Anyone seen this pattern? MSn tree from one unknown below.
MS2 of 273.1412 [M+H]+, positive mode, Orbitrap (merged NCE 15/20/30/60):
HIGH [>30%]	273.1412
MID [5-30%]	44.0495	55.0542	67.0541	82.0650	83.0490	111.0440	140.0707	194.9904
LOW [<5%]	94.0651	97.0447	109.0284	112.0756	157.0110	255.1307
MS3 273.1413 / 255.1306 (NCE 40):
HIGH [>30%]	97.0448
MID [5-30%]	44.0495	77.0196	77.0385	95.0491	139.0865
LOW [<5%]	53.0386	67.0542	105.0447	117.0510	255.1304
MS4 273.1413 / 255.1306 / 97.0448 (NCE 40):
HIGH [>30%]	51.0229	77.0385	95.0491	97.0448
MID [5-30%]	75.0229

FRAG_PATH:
C13H19F2N2O2+, minus H2O gives C13H17F2N2O+, minus C7H11FN2O gives C6H6F+
Formula: C13H18F2N2O2
Smiles: O=C(NC1CC2(C1)CC2(F)F)C12CNCC1COC2
